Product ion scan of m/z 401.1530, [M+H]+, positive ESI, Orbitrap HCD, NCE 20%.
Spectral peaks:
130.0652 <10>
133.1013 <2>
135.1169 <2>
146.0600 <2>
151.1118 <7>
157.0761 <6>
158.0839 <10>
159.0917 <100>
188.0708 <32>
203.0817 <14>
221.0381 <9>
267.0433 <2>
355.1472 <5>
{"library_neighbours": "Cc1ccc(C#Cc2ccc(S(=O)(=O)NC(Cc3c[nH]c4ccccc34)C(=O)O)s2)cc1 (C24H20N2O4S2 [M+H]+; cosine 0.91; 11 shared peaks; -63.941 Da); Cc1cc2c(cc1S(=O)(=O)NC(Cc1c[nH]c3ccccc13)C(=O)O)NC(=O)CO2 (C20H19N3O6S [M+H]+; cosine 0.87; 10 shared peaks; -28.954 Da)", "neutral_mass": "400.1457", "formula": "C21H24N2O4S", "diagnostic_ions": "159.0917 = tryptophan immonium; 130.0652 = indolylmethyl (quinolinium)", "class": "Benzenesulfonamides", "groups": "carboxylic acid, sulfonamide, benzene ring, indole", "name": "N-[(2,3,5,6-tetramethylphenyl)sulfonyl]tryptophan", "smiles": "Cc1cc(C)c(C)c(S(=O)(=O)NC(Cc2c[nH]c3ccccc23)C(=O)O)c1C"}
